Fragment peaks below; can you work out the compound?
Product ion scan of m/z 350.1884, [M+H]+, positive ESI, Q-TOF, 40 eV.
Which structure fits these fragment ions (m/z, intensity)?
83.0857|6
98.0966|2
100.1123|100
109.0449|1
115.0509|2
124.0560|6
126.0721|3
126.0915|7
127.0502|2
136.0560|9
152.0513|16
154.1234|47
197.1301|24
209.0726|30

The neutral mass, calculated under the [M+H]+ assumption, is 350.1884 - 1.0073 = 349.1811 Da.
Mass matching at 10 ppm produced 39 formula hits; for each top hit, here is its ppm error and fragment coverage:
C11H24FN9OS +0.8 ppm, 99%
C18H24FN3O3 +2.7 ppm, 100%
C12H25FN7O2P +5.7 ppm, 88%
C11H21F2N9O2 +7.1 ppm, 88%
m/z 115.0509 fits C18H24FN3O3 (as C4H7N2O2+) and rules out C11H24FN9OS.
In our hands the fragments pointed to C18H24FN3O3: +2.7 ppm, RDBE 8.
The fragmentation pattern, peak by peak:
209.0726 C10H10FN2O2+, loss of C8H15NO
154.1234 C9H16NO+, loss of C9H9FN2O2
152.0513 C8H7FNO+, loss of C10H18N2O2
136.0560 C8H7FN+, loss of C10H18N2O3
126.0915 C7H12NO+, loss of C11H13FN2O2
126.0721 C7H9FN+, loss of C11H16N2O3
124.0560 C7H7FN+, loss of C11H18N2O3
100.1123 C6H14N+, loss of C12H11FN2O3
83.0857 C6H11+, loss of C12H14FN3O3
Rough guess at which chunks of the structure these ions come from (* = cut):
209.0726 *CNC(=O)C(=O)Nc1ccc(C)c(F)c1
154.1234 *CCC(=O)N1CCCCC1C
152.0513 *C(=O)Nc1ccc(C)c(F)c1
126.0915 *C(=O)N1CCCCC1C
Verdict: Cc1ccc(NC(=O)C(=O)NCCC(=O)N2CCCCC2C)cc1F (formula C18H24FN3O3).
